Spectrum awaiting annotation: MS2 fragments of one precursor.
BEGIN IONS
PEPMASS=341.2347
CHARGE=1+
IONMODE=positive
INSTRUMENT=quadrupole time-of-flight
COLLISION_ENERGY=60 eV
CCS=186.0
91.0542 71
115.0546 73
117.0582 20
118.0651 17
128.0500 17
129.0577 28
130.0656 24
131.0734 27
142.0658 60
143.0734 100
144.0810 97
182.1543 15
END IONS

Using [M+H]+, the arithmetic 341.2347 - 1.0073 gives 340.2274 Da for M.
Mass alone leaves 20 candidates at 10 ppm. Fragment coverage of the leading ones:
C17H29FN4O2 -0.1 ppm, 51%
C18H33N2O2P -1.6 ppm, 51%
C20H28N4O +3.3 ppm, 100%
C13H25FN10 +7.8 ppm, 86%
Formula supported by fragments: C20H28N4O, +3.3 ppm, RDBE 9.
So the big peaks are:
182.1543 C11H20NO+, loss of C9H9N3
91.0542 C7H7+, loss of C13H22N4O
Which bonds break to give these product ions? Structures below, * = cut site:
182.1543 *CN1CCCC(C2CCCCO2)C1
91.0542 *c1ccccc1C
Formula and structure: C20H28N4O; Cc1ccccc1-n1cc(CN2CCCC(C3CCCCO3)C2)nn1
